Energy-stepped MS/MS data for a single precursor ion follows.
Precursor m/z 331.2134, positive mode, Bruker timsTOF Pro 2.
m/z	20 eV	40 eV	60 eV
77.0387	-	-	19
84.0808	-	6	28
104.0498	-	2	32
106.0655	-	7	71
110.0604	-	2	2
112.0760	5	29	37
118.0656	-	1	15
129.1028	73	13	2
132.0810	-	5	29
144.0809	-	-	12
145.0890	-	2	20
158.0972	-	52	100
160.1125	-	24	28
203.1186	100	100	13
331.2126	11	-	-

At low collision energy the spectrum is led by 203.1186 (C12H15N2O+); at high energy, 158.0972 (C11H12N+) takes over.
Which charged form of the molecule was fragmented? [M+H]+. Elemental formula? C18H26N4O2. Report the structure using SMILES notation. NC(=O)C1CCN(C(=O)NCC2CCN(c3ccccc3)C2)CC1. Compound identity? N1-[(1-phenylpyrrolidin-3-yl)methyl]piperidine-1,4-dicarboxamide.
